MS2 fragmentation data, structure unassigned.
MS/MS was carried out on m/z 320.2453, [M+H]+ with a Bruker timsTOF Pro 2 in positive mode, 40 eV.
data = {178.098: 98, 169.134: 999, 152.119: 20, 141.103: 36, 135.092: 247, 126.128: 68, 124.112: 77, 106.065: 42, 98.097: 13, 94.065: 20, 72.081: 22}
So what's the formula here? C17H29N5O
Structure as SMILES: CCN1CCCC(CNC(=O)NCc2cccc(N(C)C)n2)C1
